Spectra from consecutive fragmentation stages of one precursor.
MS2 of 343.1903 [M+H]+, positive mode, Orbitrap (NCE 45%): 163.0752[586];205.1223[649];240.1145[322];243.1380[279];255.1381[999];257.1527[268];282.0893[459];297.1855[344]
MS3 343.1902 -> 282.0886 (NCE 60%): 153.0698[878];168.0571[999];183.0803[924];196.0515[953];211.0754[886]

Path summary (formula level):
C21H27O4+ -(C4H13)-> C17H14O4+
Molecular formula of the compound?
C21H26O4
Which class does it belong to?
Lipids and lipid-like molecules > Steroids and steroid derivatives
Tentative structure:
COc1c(C(C)C)cc(O)c2c1CCC1C3=C(CCC21C)C(=O)OC3
Identify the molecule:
Neotriptophenolide
